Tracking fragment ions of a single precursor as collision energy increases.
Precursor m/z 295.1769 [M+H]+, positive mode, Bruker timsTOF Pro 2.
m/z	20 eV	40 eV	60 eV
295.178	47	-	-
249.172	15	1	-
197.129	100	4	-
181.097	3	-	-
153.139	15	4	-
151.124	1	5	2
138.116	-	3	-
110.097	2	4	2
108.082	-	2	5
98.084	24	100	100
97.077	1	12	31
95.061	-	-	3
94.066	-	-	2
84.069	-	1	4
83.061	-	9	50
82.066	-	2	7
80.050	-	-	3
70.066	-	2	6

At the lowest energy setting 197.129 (C10H17N2O2+) is the base peak; at the highest, 98.084 (C5H10N2+) is.
1. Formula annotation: C14H22N4O3
2. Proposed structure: CCc1nc(CN2CCN(C(C(=O)O)C3CC3)CC2)no1
